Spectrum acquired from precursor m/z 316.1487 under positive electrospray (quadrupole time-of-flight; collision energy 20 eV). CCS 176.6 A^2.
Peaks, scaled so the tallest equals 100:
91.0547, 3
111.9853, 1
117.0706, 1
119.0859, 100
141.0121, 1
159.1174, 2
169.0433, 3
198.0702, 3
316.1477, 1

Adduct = [M+H]+
Formula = C17H21N3OS
Smiles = c1(CN(C(=O)c2csc(CN)n2)C2CC2)ccc(CC)cc1
Name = 2-(aminomethyl)-N-cyclopropyl-N-[(4-ethylphenyl)methyl]-1,3-thiazole-4-carboxamide
